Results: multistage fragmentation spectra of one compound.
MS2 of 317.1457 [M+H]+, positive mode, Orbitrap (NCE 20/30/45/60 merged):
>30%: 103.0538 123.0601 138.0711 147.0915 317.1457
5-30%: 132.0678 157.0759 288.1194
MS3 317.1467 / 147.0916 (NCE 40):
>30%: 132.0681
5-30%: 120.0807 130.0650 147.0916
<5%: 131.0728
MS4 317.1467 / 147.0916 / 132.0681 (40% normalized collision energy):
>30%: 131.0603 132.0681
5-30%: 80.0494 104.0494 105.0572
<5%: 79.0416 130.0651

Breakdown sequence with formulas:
C18H19F2N2O+, minus C9H8F2O gives C9H11N2+, minus CH3 gives C8H8N2+
1. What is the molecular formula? C18H18F2N2O
2. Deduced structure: c1(C(C)C(=O)Nc2ccc3c(c2F)CCNC3)ccccc1F
